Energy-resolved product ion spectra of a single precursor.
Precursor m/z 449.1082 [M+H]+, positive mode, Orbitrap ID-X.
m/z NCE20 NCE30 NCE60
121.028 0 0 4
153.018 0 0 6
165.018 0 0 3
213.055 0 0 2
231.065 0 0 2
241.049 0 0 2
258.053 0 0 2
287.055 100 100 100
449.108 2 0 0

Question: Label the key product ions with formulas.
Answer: 287.055 C15H11O6+
Question: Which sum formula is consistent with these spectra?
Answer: C21H20O11
Question: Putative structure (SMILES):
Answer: c12c(O)cc(OC3OC(CO)C(O)C(O)C3O)cc1oc(-c1ccc(O)cc1)c(O)c2=O
Question: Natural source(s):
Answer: Sedum sarmentosum, Maclura pomifera, Maclura cochinchinensis, Wisteria floribunda and 28 more
